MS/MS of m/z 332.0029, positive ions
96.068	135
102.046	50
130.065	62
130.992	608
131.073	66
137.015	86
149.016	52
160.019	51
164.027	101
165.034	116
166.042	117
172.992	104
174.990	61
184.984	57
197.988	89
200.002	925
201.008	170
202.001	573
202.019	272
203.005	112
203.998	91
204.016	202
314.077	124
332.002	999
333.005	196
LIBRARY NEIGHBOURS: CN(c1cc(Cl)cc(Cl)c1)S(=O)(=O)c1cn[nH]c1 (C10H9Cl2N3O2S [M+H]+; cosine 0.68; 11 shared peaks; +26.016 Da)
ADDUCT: [M+H]+
FORMULA: C12H11Cl2N3O2S
PRECURSOR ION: C12H12Cl2N3O2S+
FRAGMENTS: 200.002 C9H8Cl2N+; 172.992 C8H7Cl2+; 166.042 C9H9ClN+; 164.027 C9H7ClN+; 130.992 C3H3N2O2S+
SMILES: O=S(=O)(c1c[nH]cn1)N1CCc2cc(Cl)cc(Cl)c2C1
INSTRUMENT: Bruker timsTOF Pro 2
COLLISION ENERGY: stepped 20/40/60 eV
CCS: 168.2
